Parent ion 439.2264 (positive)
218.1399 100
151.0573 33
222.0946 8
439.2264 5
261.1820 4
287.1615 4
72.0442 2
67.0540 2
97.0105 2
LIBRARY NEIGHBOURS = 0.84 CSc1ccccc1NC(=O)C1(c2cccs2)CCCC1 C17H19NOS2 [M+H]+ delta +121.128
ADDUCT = [M+H]+
CANDIDATE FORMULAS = C11H30F3N10O3P (-0.2 ppm), C21H36ClFO6 (+1.5 ppm), C19H35FN2O6S (-2.0 ppm), C23H30N6OS (-2.4 ppm), C23H35FN2OS2 (+3.7 ppm); 61 CHNOPSFCl formulas within 5 ppm
FORMULA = C23H30N6OS
RDBE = 12
SMILES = O=C(NCCn1ncc2c(N3CCCCCC3)ncnc21)C1(c2cccs2)CCCC1
INSTRUMENT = Orbitrap ID-X
COLLISION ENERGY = 45% (normalized)
